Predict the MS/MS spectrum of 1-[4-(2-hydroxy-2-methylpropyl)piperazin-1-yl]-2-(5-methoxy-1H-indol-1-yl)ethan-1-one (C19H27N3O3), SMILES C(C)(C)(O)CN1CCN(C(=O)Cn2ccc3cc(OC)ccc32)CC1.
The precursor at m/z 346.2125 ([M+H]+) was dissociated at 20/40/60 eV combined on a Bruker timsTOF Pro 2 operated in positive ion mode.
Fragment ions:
mz,intensity,formula
117.0581,64,C8H7N+
130.0658,2,C9H8N+
139.0873,2,C7H11N2O+
145.0531,24,C9H7NO+
147.0682,5,C9H9NO+
160.0767,100,C10H10NO+
162.0921,51,C10H12NO+
186.0923,4,
257.1291,3,C15H17N2O2+
328.2027,44,C19H26N3O2+
346.2134,65,C19H28N3O3+
